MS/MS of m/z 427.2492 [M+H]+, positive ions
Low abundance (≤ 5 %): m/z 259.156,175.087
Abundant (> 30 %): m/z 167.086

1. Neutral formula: C27H30N4O
2. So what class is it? Benzene and substituted derivatives / Diphenylmethanes
3. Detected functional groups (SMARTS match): tertiary amine, benzene ring, piperazine, imidazole
4. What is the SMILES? O=c1[nH]c2ccccc2n1CCCN1CCN(C(c2ccccc2)c2ccccc2)CC1
5. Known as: oxatomide
6. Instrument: Orbitrap ID-X
7. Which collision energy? 30% (normalized)
